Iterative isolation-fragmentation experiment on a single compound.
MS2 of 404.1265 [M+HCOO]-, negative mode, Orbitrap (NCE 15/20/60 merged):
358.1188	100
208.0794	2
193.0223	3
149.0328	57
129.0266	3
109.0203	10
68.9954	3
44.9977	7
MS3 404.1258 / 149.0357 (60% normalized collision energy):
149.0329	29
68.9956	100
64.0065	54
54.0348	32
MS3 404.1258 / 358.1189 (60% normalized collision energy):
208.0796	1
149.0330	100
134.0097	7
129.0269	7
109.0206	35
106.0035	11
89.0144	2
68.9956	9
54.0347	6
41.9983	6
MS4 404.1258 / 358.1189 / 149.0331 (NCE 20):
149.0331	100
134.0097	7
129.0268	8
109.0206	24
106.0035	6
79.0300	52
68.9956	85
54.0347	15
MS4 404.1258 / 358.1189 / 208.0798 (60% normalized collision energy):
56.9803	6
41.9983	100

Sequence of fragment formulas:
C17H21F3N3O3S-, minus CH2O2 gives C16H19F3N3OS-, minus C11H15NOS gives C5H4F3N2-
C17H21F3N3O3S-, minus CH2O2 gives C16H19F3N3OS-, minus C5H5F3N2 gives C11H14NOS-
Neutral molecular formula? C16H20F3N3OS
What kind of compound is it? Azoles / Pyrazoles
Which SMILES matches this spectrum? CC(C)CC(C)c1sccc1NC(=O)c1cn(C)nc1C(F)(F)F
Library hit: Penthiopyrad
